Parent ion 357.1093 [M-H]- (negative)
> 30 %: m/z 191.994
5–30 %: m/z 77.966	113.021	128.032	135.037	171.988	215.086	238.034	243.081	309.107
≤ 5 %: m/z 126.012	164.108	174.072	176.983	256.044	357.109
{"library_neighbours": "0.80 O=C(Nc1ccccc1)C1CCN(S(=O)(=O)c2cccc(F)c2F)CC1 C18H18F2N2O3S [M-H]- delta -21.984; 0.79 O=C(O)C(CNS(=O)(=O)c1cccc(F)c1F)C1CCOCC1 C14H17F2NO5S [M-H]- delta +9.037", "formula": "C16H20F2N2O3S", "precursor_ion": "C16H19F2N2O3S-", "groups": "amide, sulfonamide, benzene ring, aryl fluoride", "smiles": "O=C(NCC1CC1)C1(NS(=O)(=O)c2cccc(F)c2F)CCCC1", "instrument": "Bruker timsTOF Pro 2", "collision_energy": "40 eV", "ccs": "178.0"}
